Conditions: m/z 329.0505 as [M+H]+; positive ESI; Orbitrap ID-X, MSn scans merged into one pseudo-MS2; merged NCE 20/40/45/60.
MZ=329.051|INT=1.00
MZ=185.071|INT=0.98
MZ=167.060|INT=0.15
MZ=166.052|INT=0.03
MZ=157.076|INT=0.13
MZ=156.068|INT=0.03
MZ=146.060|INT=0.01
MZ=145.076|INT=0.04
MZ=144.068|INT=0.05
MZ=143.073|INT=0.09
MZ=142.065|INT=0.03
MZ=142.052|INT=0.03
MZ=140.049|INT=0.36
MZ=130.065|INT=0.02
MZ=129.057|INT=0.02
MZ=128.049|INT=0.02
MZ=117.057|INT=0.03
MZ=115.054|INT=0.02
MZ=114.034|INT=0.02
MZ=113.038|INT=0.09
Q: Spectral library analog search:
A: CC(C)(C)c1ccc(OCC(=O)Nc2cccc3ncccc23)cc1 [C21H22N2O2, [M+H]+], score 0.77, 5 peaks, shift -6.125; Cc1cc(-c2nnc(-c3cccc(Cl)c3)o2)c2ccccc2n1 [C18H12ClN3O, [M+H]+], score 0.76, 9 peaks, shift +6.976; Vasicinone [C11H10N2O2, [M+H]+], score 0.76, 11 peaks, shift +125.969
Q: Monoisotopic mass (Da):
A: 328.0437
Q: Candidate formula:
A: C17H13ClN2OS
Q: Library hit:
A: 2-[(4-chlorophenyl)sulfanyl]-N-(5-quinolinyl)acetamide
Q: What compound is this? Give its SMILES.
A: O=C(CSc1ccc(Cl)cc1)Nc1cccc2ncccc12
